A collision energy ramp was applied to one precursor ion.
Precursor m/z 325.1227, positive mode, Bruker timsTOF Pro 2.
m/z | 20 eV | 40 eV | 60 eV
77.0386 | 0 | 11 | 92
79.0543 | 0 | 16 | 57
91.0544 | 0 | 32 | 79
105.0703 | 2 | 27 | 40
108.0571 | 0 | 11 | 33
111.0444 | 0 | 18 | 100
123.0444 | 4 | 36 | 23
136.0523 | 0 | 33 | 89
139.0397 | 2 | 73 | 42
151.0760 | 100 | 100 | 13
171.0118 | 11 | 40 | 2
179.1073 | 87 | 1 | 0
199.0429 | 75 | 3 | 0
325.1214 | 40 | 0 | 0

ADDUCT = [M+H]+
FORMULA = C15H20N2O4S
SMILES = CCOc1cc(S(=O)(=O)n2ccnc2C)c(OCC)cc1C
NAME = 1-(2,5-diethoxy-4-methylbenzenesulfonyl)-2-methyl-1H-imidazole
